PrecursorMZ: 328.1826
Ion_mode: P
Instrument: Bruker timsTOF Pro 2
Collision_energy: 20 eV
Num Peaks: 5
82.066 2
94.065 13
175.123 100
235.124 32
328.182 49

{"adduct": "[M+H]+", "formula": "C19H22FN3O", "smiles": "C1CCCN(Cc2cccnc2)C1C(=O)Nc1ccc(C)cc1F"}
